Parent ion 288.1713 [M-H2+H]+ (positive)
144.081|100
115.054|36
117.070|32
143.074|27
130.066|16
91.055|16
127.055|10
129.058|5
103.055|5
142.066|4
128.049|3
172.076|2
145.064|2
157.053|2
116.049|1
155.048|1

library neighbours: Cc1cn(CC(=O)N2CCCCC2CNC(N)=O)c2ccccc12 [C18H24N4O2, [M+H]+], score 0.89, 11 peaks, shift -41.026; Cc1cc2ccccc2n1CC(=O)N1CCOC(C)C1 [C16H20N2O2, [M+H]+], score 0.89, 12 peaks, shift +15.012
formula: C16H23N3O2
smiles: NCC1CN(C(=O)Cc2cccc3c2CCNC3)CCO1
instrument: Bruker timsTOF Pro 2
collision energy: 60 eV
ccs: 174.1
